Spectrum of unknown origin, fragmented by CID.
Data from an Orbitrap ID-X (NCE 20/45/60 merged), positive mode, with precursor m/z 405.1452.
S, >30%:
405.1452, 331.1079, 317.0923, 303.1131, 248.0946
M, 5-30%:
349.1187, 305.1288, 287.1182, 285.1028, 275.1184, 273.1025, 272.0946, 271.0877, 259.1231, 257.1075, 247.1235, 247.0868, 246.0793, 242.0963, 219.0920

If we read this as [M+H]+, the neutral should be 405.1452 - 1.0073 = 404.1379 Da.
81 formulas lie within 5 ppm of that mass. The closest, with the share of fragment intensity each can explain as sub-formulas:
C16H20N8O3S 0.0 ppm, 98%
C16H25F4O5P +0.9 ppm, 100%
C23H20N2O5 +1.7 ppm, 100%
Parsimony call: C23H20N2O5 (+1.7 ppm, RDBE 15) beats C16H25F4O5P, which covers the fragments equally but needs more heteroatom kinds.
Main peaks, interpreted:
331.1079 C20H15N2O3+, loss of C3H6O2
317.0923 C19H13N2O3+, loss of C4H8O2
305.1288 C19H17N2O2+, loss of C4H4O3
303.1131 C19H15N2O2+, loss of C4H6O3
248.0946 C16H12N2O+, loss of C7H9O4
Conclusion: Camptothecin-20-O-propionate, C23H20N2O5, CCC(=O)OC1(CC)C(=O)OCc2c1cc1n(c2=O)Cc2cc3ccccc3nc2-1.
